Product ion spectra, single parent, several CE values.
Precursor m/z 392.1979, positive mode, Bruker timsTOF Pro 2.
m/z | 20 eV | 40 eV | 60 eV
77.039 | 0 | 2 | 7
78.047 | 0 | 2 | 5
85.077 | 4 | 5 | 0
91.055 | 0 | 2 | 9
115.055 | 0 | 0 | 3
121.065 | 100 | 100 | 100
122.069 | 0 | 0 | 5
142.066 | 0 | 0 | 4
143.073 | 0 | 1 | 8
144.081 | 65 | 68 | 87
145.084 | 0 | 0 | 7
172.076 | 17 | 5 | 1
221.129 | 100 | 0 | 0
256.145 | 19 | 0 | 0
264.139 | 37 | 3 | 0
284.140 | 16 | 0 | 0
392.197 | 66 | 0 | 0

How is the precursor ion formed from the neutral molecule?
[M+H]+
Which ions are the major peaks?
284.140 C16H18N3O2+; 256.145 C15H18N3O+; 221.129 C12H17N2O2+; 172.076 C11H10NO+; 144.081 C10H10N+; 121.065 C8H9O+
Which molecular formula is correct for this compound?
C23H25N3O3
Can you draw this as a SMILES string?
COc1ccc(CN2CCC(NC(=O)Cc3c[nH]c4c(C)cccc34)C2=O)cc1
